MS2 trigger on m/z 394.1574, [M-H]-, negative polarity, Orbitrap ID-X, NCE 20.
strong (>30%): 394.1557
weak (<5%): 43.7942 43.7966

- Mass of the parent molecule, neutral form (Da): 395.1645
- Give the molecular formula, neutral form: C22H22FN3O3
